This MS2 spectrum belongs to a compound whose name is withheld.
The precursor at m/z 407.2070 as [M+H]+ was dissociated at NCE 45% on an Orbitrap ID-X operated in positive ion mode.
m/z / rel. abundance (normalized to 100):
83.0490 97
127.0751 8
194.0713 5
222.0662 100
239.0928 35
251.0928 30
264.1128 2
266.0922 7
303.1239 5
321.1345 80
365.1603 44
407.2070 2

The [M+H]+ assignment implies a neutral mass of 407.2070 - 1.0073 = 406.1997 Da.
52 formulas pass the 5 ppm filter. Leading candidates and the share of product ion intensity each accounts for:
C19H30F3N2O2P +0.1 ppm, 99%
C23H34O2S2 -0.7 ppm, 72%
C19H31FO8 -1.4 ppm, 72%
C23H26N4O3 -1.9 ppm, 100%
C16H31F4N2O3P -2.8 ppm, 89%
Coverage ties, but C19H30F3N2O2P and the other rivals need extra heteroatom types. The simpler C23H26N4O3 is right (-1.9 ppm; RDBE 13).
Fragments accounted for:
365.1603 C20H21N4O3+, loss of propene (C3H6)
321.1345 C18H17N4O2+, loss of C5H10O
251.0928 C14H11N4O+, loss of C9H16O2
222.0662 C13H8N3O+, loss of C10H19NO2
83.0490 C5H7O+, loss of C18H20N4O2
Here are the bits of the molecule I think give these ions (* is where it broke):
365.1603 *n1c(-c2cccc(C(=O)N3CCC4(CC3)OCCO4)c2)nc2cccnc21
222.0662 *C(=O)c1cccc(-c2nc3cccnc3n2*)c1
Verdict: CC(C)n1c(-c2cccc(C(=O)N3CCC4(CC3)OCCO4)c2)nc2cccnc21 (formula C23H26N4O3).
Assigned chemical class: Piperidines
